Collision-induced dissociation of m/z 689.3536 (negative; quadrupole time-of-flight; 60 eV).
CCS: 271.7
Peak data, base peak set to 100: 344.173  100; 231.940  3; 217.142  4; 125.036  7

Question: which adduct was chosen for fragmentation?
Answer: [2M-H]-
Question: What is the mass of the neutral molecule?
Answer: 345.1801
Question: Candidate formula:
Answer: C17H23N5O3
Question: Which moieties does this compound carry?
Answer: amide; methoxy; pyrrolidine
Question: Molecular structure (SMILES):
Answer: COc1cc(C(=O)N2CC(c3nc(C(C)C)n[nH]3)C(C3CC3)C2)on1
